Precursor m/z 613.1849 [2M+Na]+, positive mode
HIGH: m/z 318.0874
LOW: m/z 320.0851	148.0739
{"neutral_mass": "295.0975", "formula": "C15H18ClNO3", "precursor_ion": "C30H36Cl2N2NaO6+", "smiles": "Cc1cccc(C(=O)N(CCC(=O)O)CC2CC2)c1Cl", "name": "3-[1-(2-chloro-3-methylphenyl)-N-(cyclopropylmethyl)formamido]propanoic acid", "instrument": "Bruker timsTOF Pro 2", "collision_energy": "stepped 20/40/60 eV", "ccs": "236.6"}
